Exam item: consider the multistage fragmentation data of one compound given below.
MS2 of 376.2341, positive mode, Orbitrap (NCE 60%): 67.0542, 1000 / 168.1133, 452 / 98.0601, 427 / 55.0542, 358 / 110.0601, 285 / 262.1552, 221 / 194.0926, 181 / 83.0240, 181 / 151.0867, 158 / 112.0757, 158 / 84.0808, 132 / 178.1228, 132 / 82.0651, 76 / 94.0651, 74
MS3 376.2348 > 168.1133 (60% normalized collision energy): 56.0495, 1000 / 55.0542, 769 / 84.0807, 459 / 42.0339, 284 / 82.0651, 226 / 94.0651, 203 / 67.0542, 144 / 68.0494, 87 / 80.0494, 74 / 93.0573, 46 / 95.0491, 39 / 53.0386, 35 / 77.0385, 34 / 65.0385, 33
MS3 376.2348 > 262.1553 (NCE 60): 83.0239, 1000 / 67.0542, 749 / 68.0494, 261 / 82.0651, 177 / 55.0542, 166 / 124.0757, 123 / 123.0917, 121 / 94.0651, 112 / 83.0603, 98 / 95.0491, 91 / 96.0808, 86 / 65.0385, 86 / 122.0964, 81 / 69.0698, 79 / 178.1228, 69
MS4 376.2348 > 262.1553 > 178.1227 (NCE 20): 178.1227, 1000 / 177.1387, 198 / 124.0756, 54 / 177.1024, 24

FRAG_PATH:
C19H30N5O3+ -(C11H16N2O2)-> C8H14N3O+
C19H30N5O3+ -(C5H10N2O)-> C14H20N3O2+ -(C3H4N2O)-> C11H16NO+
Which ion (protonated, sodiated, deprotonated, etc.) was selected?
[M+H]+
What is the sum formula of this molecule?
C19H29N5O3
Can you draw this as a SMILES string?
C1(c2nc(C)no2)CCN(C(=O)C2CCN(C(=O)N3CCCC3)CC2)CC1
